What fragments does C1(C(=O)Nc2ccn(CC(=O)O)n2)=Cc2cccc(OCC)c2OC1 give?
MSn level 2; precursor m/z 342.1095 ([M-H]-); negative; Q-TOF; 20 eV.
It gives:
109.0288 36 C6H5O2-
137.0606 26 C8H9O2-
147.0454 123 C9H7O2-
148.0512 143 C7H6N3O-
175.0763 266 C11H11O2-
199.0636 56
200.0718 28 C12H10NO2-
218.0824 999 C12H12NO3-
228.1025 40
240.0549 24
254.0562 32
268.0738 35 C14H10N3O3-
269.0867 369
270.0942 52
271.1107 24
298.1197 352 C16H16N3O3-
342.1093 215 C17H16N3O5-
Ion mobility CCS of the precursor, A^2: 194.9
